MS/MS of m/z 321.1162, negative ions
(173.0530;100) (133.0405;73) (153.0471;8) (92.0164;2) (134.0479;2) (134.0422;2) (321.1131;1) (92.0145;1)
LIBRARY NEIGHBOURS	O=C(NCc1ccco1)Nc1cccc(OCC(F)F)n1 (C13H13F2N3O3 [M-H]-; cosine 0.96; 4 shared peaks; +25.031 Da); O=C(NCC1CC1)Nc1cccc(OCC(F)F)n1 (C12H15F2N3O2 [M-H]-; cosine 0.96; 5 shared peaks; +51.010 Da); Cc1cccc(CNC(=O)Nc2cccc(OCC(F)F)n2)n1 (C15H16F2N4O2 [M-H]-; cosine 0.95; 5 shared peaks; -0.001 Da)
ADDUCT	[M-H]-
CANDIDATE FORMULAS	C15H24F2OS2 (-0.6 ppm), C15H16F2N4O2 (-2.0 ppm), C17H20ClFN2O (-4.2 ppm); 54 CHNOPSFCl formulas within 10 ppm
FORMULA	C15H16F2N4O2
RDBE	9
SMILES	CC(NC(=O)Nc1cccc(OCC(F)F)n1)c1ccncc1
NAME	3-[6-(2,2-difluoroethoxy)pyridin-2-yl]-1-[1-(pyridin-4-yl)ethyl]urea
INSTRUMENT	Bruker timsTOF Pro 2
COLLISION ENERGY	20 eV
CCS	178.1
